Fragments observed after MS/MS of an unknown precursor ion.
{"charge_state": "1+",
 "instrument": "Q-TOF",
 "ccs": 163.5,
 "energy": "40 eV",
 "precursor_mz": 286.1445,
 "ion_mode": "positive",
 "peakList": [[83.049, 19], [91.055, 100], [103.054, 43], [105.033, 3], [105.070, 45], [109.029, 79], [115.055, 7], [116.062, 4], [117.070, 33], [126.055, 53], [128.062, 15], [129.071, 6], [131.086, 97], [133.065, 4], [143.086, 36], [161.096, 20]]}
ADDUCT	[M+H]+
NEUTRAL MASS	285.1365
FORMULA	C17H19NO3
SMILES	Cc1occc1C(=O)NC1(c2ccccc2)CCOCC1
NAME	2-methyl-N-(4-phenyloxan-4-yl)furan-3-carboxamide
